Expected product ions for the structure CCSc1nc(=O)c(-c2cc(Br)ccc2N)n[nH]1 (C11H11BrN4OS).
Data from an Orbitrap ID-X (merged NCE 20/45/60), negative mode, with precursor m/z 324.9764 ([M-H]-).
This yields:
41.998  28 | 57.975  578 | 78.918  191 | 219.951  59 | 237.961  131 | 278.933  113 | 296.945  157 | 306.965  95 | 324.977  1000
